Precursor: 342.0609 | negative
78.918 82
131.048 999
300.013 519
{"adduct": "[M-H]-", "formula": "C17H18BrN3", "fragments": "300.013 C14H11BrN3-; 78.918 Br-", "name": "N-[(4-BROMOPHENYL)METHYL]-1-(PROPAN-2-YL)-1H-1,3-BENZODIAZOL-2-AMINE", "smiles": "CC(C)n1c(NCc2ccc(Br)cc2)nc2ccccc21", "instrument": "Orbitrap ID-X", "collision_energy": "45% (normalized)"}
